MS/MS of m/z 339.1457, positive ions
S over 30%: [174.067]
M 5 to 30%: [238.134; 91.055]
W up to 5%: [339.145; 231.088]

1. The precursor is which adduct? [M+H]+
2. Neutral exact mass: 338.1379
3. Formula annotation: C18H18N4O3
4. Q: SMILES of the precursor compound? Cc1cc(C)n2ncc(C(=O)NCC(=O)OCc3ccccc3)c2n1
5. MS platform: Bruker timsTOF Pro 2
6. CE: 20 eV
7. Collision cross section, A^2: 185.8
